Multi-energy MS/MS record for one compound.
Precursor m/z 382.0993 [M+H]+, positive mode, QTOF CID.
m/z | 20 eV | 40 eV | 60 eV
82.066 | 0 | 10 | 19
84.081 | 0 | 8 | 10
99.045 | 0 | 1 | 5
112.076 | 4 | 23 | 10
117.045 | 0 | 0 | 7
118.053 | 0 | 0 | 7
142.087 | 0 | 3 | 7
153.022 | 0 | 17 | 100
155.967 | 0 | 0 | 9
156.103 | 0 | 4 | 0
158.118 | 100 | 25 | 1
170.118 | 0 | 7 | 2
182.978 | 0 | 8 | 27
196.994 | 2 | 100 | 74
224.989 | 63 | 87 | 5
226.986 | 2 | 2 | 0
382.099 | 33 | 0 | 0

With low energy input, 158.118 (C8H16NO2+) is the prominent product ion; with high energy input, 153.022 (C7H6ClN2+) is.
Give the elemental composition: C17H20ClN3O3S. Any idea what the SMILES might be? C1CN(C(=O)CSc2nc3ccc(Cl)cc3[nH]2)CCC1C(=O)OCC.
